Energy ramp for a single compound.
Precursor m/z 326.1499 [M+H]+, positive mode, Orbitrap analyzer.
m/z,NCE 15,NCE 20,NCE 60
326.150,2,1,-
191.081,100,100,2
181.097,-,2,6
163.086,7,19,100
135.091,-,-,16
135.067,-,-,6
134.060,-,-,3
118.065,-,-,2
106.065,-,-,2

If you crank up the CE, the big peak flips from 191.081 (C10H11N2O2+) to 163.086 (C9H11N2O+).
fragments	191.081 C10H11N2O2+, 163.086 C9H11N2O+, 135.091 C8H11N2+
formula	C18H19N3O3
smiles	CC(=O)c1ccc(NC(=O)Cn2nc3c(cc2=O)CCCC3)cc1
